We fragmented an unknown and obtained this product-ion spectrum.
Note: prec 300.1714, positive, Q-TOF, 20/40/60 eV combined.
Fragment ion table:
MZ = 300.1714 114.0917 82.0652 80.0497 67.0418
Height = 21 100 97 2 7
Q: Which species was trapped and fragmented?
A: [M+H]+
Q: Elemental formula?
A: C17H21N3O2
Q: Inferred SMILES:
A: COC1CC(C(=O)NC2(c3cccc(C#N)c3)CC2)N(C)C1
